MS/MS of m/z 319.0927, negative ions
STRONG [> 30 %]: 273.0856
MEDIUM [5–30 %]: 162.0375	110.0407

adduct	[M+HCOO]-
formula	C15H15FN2S
fragments	273.0856 C15H14FN2S-, 162.0375 C9H8NS-, 110.0407 C6H5FN-
neutral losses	CH2O2 (formic acid from the adduct) to 273.0856
rdbe	9
groups	aniline nitrogen, benzene ring, aryl fluoride
smiles	c1cc(F)ccc1NC(=S)NC(C)c1ccccc1
instrument	Orbitrap ID-X
collision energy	NCE 20%
